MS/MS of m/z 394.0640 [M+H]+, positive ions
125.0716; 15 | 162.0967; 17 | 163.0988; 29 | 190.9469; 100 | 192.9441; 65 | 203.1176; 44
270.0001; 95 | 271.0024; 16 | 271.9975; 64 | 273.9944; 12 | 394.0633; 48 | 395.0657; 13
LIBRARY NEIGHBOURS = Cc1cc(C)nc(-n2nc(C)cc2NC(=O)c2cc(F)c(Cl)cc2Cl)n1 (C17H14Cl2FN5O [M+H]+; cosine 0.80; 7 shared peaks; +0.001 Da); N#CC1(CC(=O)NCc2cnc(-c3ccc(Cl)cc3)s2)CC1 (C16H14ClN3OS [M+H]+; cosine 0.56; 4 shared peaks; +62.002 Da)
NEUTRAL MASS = 393.0559
CANDIDATE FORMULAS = C15H13ClFN7OS (-1.9 ppm), C17H14Cl2FN5O (+2.0 ppm), C10H19ClF2N5O3PS (-9.1 ppm); 192 CHNOPSFCl formulas within 10 ppm
FORMULA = C17H14Cl2FN5O
FRAGMENTS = 270.0001 C11H7Cl2FN3+, 190.9469 C7H2Cl2FO+
SMILES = Cc1cc(-n2nc(C)cc2NC(=O)c2cc(F)c(Cl)cc2Cl)nc(C)n1
INSTRUMENT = Bruker timsTOF Pro 2
COLLISION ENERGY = 40 eV
CCS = 192.1
